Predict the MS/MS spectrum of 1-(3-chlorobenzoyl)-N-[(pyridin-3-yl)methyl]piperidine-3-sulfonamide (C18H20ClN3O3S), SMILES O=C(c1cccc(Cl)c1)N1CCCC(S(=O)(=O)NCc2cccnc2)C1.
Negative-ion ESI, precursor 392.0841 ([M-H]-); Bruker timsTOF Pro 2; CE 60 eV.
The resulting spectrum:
| m/z | rel. int. |
|---|---|
| 63.9635 | 971 |
| 64.9715 | 999 |
| 78.0356 | 497 |
| 153.0118 | 126 |
| 171.0232 | 56 |
| 171.0270 | 60 |
CCS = 189.3
